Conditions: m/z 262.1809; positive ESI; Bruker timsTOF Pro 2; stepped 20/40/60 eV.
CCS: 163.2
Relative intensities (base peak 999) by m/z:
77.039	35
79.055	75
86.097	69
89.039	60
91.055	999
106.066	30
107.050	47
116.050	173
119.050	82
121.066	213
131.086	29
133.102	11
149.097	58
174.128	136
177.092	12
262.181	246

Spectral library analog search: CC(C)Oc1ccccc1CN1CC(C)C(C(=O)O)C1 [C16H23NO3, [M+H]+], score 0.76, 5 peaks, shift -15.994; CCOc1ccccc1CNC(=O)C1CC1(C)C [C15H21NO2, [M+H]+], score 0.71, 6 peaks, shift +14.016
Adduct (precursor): [M+H]+
What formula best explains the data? C16H23NO2
Ring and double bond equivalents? 6
Assigned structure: CC(C)(C(=O)O)C(NCC1CCC1)c1ccccc1
